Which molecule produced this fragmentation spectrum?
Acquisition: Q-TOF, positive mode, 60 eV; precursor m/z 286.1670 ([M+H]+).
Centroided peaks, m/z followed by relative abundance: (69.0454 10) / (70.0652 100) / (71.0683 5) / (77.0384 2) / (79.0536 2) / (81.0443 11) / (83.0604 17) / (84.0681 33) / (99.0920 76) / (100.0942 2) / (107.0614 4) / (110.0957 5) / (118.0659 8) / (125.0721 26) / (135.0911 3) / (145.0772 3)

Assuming [M+H]+, what neutral mass results? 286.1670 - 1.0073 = 285.1597 Da.
Against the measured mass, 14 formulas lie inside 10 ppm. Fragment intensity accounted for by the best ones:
C12H20FN5O2 -1.3 ppm, 97%
C15H19N5O +2.7 ppm, 98%
C13H24N3O2P -3.1 ppm, 97%
C14H24ClN3O -3.7 ppm, 94%
C12H23N5OS -9.1 ppm, 97%
Formula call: C15H19N5O | +2.7 ppm | RDBE 9
Here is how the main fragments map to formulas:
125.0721 C6H9N2O+, loss of C9H11N3
99.0920 C5H11N2+, loss of C10H9N3O
84.0681 C4H8N2+, loss of C11H12N3O
83.0604 C4H7N2+, loss of C11H13N3O
70.0652 C4H8N+, loss of C11H12N4O
Explained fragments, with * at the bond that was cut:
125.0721 *C(=O)C1CNCCN1C
99.0920 *C1CNCCN1C
84.0681 *C1CNCCN1*
83.0604 *C1CNCCN1*
Annotation: CN1CCNCC1C(=O)Nc1c[nH]nc1-c1ccccc1, C15H19N5O
The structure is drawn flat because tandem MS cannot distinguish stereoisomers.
